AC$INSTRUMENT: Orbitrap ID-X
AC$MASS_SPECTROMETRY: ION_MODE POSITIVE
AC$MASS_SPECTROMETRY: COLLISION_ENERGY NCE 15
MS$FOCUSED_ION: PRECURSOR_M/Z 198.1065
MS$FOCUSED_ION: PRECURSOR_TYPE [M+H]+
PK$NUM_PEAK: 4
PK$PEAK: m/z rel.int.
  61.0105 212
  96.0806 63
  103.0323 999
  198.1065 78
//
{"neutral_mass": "197.0987", "formula": "C9H15N3S", "precursor_ion": "C9H16N3S+", "fragments": "103.0323 C3H7N2S+, 96.0806 C6H10N+", "rdbe": "4", "smiles": "C#CC(C)(C)N1CN=C(SC)NC1"}
